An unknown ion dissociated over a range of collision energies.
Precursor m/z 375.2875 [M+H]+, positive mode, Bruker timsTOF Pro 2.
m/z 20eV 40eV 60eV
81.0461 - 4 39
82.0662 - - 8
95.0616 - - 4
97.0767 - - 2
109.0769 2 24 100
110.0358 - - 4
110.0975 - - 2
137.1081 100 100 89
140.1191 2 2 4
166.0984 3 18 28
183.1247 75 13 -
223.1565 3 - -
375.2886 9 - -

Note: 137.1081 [C8H13N2+] is the top peak at low CE, replaced by 109.0769 [C6H9N2+] once the energy is high.
FRAGMENTS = 183.1247 C8H15N4O+, 166.0984 C8H12N3O+, 137.1081 C8H13N2+, 109.0769 C6H9N2+, 81.0461 C4H5N2+
FORMULA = C20H34N6O
SMILES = CCC(NC(=O)Nc1cc(C(C)(C)C)nn1C(C)(C)C)c1cnn(CC)c1
